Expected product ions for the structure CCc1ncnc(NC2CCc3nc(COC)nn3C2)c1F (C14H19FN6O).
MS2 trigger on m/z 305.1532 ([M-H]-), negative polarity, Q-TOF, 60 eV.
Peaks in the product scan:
large (> 30 %): 125.039 140.063 | medium (5–30 %): 94.040 105.033 118.040 120.056 124.031 126.066 139.068 145.065 | small (≤ 5 %): 93.046 96.056 119.048 131.048 180.094
CCS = 178.1
